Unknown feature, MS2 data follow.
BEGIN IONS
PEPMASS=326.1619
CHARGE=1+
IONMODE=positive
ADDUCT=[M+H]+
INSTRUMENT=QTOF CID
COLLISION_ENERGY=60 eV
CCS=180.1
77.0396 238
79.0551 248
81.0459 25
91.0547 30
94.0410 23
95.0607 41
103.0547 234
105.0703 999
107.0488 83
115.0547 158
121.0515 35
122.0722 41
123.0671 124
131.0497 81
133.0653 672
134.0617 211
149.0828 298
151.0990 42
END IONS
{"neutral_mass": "325.1539", "precursor_ion": "C17H20N5O2+", "fragments": "149.0828 C7H9N4+, 134.0617 C8H8NO+, 133.0653 C9H9O+, 115.0547 C9H7+, 105.0703 C8H9+, 103.0547 C8H7+, 79.0551 C6H7+, 77.0396 C6H5+", "diagnostic_ions": "77.0396 = phenyl", "formula": "C17H19N5O2", "rdbe": "11", "groups": "amide, phenol, benzene ring, pyrazole", "name": "N-{4-ethyl-6-methyl-1H,6H-[1,2]diazolo[3,4-c]pyrazol-3-yl}-7-hydroxy-2,3-dihydro-1H-indene-1-carboxamide", "smiles": "CCc1nn(C)c2n[nH]c(NC(=O)C3CCc4cccc(O)c43)c12"}
